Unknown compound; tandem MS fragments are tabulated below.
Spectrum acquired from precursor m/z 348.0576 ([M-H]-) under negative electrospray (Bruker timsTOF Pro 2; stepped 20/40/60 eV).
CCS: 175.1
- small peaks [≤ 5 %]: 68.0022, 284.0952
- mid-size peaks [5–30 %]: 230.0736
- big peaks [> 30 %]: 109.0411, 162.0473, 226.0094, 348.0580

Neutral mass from [M-H]-: 348.0576 + 1.0073 = 349.0649 Da.
Formula: C14H12FN5O3S, +1.1 ppm, RDBE 11 (one of 104 candidates at 10 ppm).
Candidate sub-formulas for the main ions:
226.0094 C8H5FN3O2S-, loss of C6H6N2O
162.0473 C8H5FN3-, loss of C6H6N2O3S
109.0411 C5H5N2O-, loss of C9H6FN3O2S
Cleaved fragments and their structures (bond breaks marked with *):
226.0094 *S(=O)(=O)c1nnc(-c2ccccc2F)[nH]1
162.0473 *c1nnc(-c2ccccc2F)[nH]1
109.0411 *c1noc(C2CC2)n1
Hence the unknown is O=S(=O)(Cc1noc(C2CC2)n1)c1nnc(-c2ccccc2F)[nH]1, corresponding to C14H12FN5O3S.
